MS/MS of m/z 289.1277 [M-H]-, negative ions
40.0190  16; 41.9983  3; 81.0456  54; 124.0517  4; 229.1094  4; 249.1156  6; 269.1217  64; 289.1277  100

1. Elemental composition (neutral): C12H17F3N4O
2. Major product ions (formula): 269.1217 C12H15F2N4O-, 81.0456 C4H5N2-, 40.0190 C2H2N-
3. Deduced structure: Cc1cc(C(=O)NCC2CCN(CC(F)(F)F)C2)n[nH]1
4. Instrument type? Orbitrap ID-X, MSn scans merged into one pseudo-MS2
5. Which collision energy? merged NCE 20/30/40/60
